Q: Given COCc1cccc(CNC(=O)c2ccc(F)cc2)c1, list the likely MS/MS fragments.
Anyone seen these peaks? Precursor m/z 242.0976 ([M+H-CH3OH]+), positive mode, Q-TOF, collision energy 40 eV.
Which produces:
+++ (> 30 %): m/z 123.025 95.029
++ (5–30 %): m/z 119.073 75.023
+ (≤ 5 %): m/z 184.067 183.061 179.085 92.063 91.055 74.015
Ion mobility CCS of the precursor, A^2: 150.6
